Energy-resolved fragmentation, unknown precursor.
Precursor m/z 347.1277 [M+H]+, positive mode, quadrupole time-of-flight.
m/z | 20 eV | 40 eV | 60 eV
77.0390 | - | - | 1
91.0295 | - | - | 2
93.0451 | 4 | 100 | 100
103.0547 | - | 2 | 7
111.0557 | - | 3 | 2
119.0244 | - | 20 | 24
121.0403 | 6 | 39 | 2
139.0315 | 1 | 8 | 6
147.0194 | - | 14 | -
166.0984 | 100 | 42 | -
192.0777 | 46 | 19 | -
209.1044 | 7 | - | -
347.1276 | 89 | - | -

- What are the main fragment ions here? 147.0194 C7H3N2O2+; 121.0403 C6H5N2O+; 119.0244 C6H3N2O+; 93.0451 C5H5N2+
- Elemental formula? C17H19ClN4O2
- Write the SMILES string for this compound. CC(NC(=O)Nc1ccnc(C(=O)N(C)C)c1)c1ccc(Cl)cc1
